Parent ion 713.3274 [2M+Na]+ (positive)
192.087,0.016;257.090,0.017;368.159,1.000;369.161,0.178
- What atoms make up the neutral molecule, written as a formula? C18H23N3O4
- Index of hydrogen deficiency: 9
- Molecular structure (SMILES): O(CC(=O)NC1CCCCNC1=O)c1ccc(N2CCCC2=O)cc1
- Instrument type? Bruker timsTOF Pro 2
- Collision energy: 60 eV
- Collision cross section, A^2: 252.2
